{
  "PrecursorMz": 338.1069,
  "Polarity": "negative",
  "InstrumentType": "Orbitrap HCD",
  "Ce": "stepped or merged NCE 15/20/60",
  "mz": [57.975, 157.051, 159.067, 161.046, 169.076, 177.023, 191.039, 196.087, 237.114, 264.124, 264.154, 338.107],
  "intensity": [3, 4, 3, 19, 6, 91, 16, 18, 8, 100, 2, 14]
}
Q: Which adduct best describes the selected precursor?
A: [M-H]-
Q: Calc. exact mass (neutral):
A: 339.1154
Q: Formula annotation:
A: C17H17N5OS
Q: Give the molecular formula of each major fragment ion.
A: 191.039 C8H7N4S-, 177.023 C7H5N4S-
Q: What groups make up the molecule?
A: amide, thioether, benzene ring, pyrimidine
Q: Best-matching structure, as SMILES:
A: c1(C)ncc2c(SCC(=O)Nc3cc(C)ccc3C)ncnc2n1
